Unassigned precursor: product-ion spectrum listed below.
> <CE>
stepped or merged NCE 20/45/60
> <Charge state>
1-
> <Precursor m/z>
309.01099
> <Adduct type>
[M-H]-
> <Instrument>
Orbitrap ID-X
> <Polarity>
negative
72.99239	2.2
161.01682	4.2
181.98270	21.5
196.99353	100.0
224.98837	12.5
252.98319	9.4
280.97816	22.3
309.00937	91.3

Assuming [M-H]-, what neutral mass results? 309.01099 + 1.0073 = 310.0183 Da.
Mass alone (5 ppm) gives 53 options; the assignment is C13H11ClN2O3S, error +1.2 ppm, RDBE 9.
Annotated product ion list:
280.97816 C11H6ClN2O3S-, loss of ethylene (C2H4)
252.98319 C10H6ClN2O2S-, loss of C3H4O
224.98837 C9H6ClN2OS-, loss of C4H4O2
Explained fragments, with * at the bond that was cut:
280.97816 *OC=C(O*)C(=O)Nc1nc2c(C)ccc(Cl)c2s1
224.98837 *C(=O)Nc1nc2c(C)ccc(Cl)c2s1
Hence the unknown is Cc1ccc(Cl)c2sc(NC(=O)C3=COCCO3)nc12, corresponding to C13H11ClN2O3S.
